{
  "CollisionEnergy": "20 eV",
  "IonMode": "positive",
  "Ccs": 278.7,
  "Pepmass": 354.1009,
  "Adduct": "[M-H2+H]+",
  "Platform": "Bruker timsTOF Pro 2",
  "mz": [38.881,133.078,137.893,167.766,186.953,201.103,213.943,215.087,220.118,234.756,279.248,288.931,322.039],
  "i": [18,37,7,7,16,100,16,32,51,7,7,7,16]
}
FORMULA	C19H18ClN3O2
FRAGMENTS	201.103 C12H13N2O+
GROUPS	lactam, aniline nitrogen, benzene ring, aryl chloride
SMILES	O=C1C(Nc2ccc3c(c2)CCC(=O)N3)CCN1c1cccc(Cl)c1
